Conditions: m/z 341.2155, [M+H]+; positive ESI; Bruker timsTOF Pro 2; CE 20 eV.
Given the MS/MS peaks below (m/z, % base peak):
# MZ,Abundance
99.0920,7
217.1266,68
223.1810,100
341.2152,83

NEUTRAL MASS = 340.2075
PRECURSOR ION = C17H27F2N4O+
FRAGMENTS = 223.1810 C13H23N2O+; 217.1266 C9H15F2N4+; 99.0920 C5H11N2+
FORMULA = C17H26F2N4O
RDBE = 6
GROUPS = amide; tertiary amine; piperazine; imidazole
SMILES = CC1(CC(=O)N2CCN(Cc3nccn3C(F)F)CC2)CCCC1
